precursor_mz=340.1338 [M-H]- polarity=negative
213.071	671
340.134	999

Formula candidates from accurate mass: C15H23N3O4S (+0.4 ppm), C16H19N7S (-3.5 ppm), C12H21F2N3O6 (+3.6 ppm), C17H24ClNO4 (+5.0 ppm); 29 CHNOPSFCl formulas within 5 ppm. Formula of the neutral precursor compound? C15H23N3O4S. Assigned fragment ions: 213.071 C9H13N2O2S-. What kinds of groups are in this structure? carboxylic acid, sulfonamide, piperidine, pyrazole. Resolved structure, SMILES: Cn1cc(S(=O)(=O)N2CCCCC2C(=O)O)c(C2CCCC2)n1. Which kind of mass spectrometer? Orbitrap ID-X. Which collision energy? NCE 20.
